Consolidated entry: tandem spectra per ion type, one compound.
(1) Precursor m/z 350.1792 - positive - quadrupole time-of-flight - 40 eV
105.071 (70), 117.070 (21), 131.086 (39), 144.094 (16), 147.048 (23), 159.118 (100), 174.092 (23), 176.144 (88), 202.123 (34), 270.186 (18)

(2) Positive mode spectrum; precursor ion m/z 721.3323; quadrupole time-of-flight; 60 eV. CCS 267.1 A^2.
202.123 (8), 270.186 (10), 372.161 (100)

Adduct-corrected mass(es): 349.1719 from 350.1792 as [M+H]+, 349.1715 from 721.3323 as [2M+Na]+.
{"formula": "C19H27NO3S", "fragments": "from the [M+H]+ precursor, 202.123 C13H16NO+, 176.144 C12H18N+, 159.118 C12H15+, 131.086 C10H11+, 105.071 C8H9+", "smiles": "Cc1ccccc1C1CCN(C(=O)CC2(CS(C)(=O)=O)CC2)CC1"}
